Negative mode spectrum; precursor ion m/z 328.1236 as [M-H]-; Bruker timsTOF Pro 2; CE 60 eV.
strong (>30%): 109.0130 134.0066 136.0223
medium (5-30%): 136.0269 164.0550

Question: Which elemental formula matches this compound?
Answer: C16H19N5OS
Question: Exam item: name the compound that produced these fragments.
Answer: 1-(3,4-dihydro-2H-1-benzothiopyran-4-yl)-3-({5H,6H,7H-pyrrolo[2,1-c][1,2,4]triazol-3-yl}methyl)urea
Question: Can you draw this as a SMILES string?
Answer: O=C(NCc1nnc2n1CCC2)NC1CCSc2ccccc21
